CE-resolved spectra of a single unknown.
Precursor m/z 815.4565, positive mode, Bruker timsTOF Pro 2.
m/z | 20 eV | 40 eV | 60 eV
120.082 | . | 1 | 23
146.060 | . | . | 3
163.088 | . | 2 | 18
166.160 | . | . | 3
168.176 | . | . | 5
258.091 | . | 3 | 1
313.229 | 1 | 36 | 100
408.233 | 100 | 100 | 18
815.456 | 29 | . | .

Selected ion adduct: [2M+H]+. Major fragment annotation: 313.229 C20H29N2O+; 163.088 C9H11N2O+; 120.082 C8H10N+. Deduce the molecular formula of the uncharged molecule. C21H33N3O3S. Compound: 3-({4-[(methylsulfamoyl)methyl]phenyl}methyl)-1-{spiro[5.5]undecan-3-yl}urea. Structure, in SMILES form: CNS(=O)(=O)Cc1ccc(CNC(=O)NC2CCC3(CCCCC3)CC2)cc1.
